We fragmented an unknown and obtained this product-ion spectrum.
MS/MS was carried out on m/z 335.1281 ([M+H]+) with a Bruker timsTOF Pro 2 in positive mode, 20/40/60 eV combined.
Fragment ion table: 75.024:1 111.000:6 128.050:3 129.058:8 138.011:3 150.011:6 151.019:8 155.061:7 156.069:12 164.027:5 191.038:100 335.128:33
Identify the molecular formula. C16H19ClN4O2. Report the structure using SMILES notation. CNC(=O)C1CN(Cc2ccn(-c3ccc(Cl)cc3)n2)CCO1.
